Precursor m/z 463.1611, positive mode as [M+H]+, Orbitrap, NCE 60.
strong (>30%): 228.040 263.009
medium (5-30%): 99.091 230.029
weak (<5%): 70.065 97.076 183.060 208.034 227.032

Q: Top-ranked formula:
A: C24H28ClFN2O2S
Q: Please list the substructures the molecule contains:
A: tertiary amine, benzene ring, piperazine, aryl fluoride, aryl chloride
Q: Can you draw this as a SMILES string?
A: Fc1ccc2c(c1)Sc1ccc(Cl)cc1CC2N1CCN(CCC2OCCCO2)CC1
